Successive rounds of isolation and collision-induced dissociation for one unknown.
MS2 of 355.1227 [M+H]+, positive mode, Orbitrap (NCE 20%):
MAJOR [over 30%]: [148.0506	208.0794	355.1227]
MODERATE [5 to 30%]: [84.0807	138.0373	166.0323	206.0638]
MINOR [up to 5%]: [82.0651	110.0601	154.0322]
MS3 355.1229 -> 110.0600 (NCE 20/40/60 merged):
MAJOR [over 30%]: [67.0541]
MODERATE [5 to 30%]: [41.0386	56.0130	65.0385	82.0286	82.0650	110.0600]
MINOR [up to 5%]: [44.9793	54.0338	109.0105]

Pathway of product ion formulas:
C18H19N4O2S+ -(C12H11N3OS)-> C6H8NO+
{"formula": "C18H18N4O2S", "smiles": "O=C(Cc1cccs1)N1CCC(n2cnc3ncccc3c2=O)CC1"}
